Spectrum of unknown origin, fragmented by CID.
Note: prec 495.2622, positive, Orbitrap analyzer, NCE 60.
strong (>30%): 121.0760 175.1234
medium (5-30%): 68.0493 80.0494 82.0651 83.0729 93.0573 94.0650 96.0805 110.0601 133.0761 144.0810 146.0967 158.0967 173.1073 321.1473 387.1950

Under [M+H]+, neutral M equals 495.2622 - 1.0073 = 494.2549 Da.
Candidates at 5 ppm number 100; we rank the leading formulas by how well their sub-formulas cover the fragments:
C25H39N2O6P +0.7 ppm, 100%
C30H33F3N2O +0.9 ppm, 100%
C25H31FN8O2 -1.0 ppm, 100%
C28H30N8O +1.3 ppm, 100%
C27H34F4N2O2 -1.5 ppm, 100%
Tied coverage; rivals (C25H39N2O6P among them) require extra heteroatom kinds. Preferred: C28H30N8O, +1.3 ppm, RDBE 18.
So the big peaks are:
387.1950 C22H23N6O+, loss of C6H8N2
321.1473 C17H17N6O+, loss of C11H14N2
175.1234 C11H15N2+, loss of C17H16N6O
146.0967 C10H12N+, loss of C18H19N7O
121.0760 C7H9N2+, loss of C21H22N6O
93.0573 C6H7N+, loss of C22H24N7O
83.0729 C5H9N+, loss of C23H22N7O
Fragments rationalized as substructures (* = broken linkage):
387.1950 *CCC(CC*)n1ncc2c(N3CCOCC3)nc(-c3ccc4[nH]ccc4c3)nc21
321.1473 *n1ncc2c(N3CCOCC3)nc(-c3ccc4[nH]ccc4c3)nc21
175.1234 *C1CCN(Cc2cccnc2)CC1
93.0573 *Cc1cccnc1
What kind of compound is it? Indoles
Structure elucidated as c1cncc(CN2CCC(n3ncc4c(N5CCOCC5)nc(-c5ccc6[nH]ccc6c5)nc43)CC2)c1; its formula is C28H30N8O.
